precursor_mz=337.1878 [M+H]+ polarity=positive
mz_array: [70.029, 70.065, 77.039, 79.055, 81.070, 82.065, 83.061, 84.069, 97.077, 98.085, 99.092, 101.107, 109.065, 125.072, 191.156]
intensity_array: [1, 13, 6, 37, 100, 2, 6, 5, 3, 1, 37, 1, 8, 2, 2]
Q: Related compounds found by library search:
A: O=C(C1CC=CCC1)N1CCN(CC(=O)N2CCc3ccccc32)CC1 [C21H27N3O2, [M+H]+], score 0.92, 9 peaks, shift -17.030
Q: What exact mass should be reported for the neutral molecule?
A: 336.1798
Q: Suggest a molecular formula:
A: C16H24N4O4
Q: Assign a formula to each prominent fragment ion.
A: 109.065 C7H9O+; 99.092 C5H11N2+; 84.069 C4H8N2+; 83.061 C4H7N2+; 81.070 C6H9+; 79.055 C6H7+; 70.065 C4H8N+
Q: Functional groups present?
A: carboxylic acid, amide, tertiary amine, piperazine
Q: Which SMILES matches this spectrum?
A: Cc1nc(CN2CCN(C(=O)C3(C(=O)O)CCCCC3)CC2)no1
Q: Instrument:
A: Bruker timsTOF Pro 2
Q: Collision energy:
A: 60 eV
Q: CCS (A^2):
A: 177.5
